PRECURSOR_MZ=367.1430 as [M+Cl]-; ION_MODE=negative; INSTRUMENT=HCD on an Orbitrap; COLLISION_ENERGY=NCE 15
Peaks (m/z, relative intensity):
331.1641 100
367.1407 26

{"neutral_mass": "332.1736", "candidate_formulas": "C18H24N2O4 (0.0 ppm), C10H26ClFN6O3 (-0.9 ppm), C15H28ClF3O2 (+1.8 ppm), C14H28F3O3P (+2.4 ppm), C21H23F3 (-4.8 ppm); 18 CHNOPSFCl formulas within 5 ppm", "formula": "C18H24N2O4", "groups": "amide; alcohol; methoxy; benzene ring; indole", "smiles": "COc1ccc2cc(C(=O)NCC3(OCCO)CCCC3)[nH]c2c1"}
